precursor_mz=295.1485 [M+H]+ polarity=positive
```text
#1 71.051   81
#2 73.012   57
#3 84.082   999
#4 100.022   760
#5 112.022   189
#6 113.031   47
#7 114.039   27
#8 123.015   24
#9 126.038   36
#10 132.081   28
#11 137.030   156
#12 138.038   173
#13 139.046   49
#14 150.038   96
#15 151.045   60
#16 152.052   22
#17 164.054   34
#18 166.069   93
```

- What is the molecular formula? C15H22N2O2S
- Which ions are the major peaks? 166.069 C9H12NS+, 150.038 C8H8NS+, 138.038 C7H8NS+, 137.030 C7H7NS+, 112.022 C5H6NS+, 100.022 C4H6NS+, 84.082 C5H10N+, 71.051 C4H7O+
- Inferred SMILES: Cc1csc(C2CCCCN2C(=O)CC2CCCO2)n1
- MS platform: Bruker timsTOF Pro 2
- Energy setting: 60 eV
- Collision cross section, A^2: 163.2
